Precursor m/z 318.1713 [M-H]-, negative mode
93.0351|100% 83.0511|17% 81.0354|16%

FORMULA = C18H25NO4
FRAGMENTS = 93.0351 C6H5O-; 83.0511 C5H7O-; 81.0354 C5H5O-
SMILES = O(CC1CCCN(C(=O)CCCCC(=O)O)C1)c1ccccc1
INSTRUMENT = Bruker timsTOF Pro 2
COLLISION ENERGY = 40 eV
CCS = 176.9
